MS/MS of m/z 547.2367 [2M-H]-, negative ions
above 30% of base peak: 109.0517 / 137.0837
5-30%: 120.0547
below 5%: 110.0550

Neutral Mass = 274.1230
Formula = C14H15FN4O
Rdbe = 9
Groups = amide; benzene ring; aryl fluoride
Smiles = O=C(Cc1ccc(F)cc1)NC1(c2nnc[nH]2)CCC1
Instrument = Bruker timsTOF Pro 2
Collision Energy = 60 eV
Ccs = 224.3
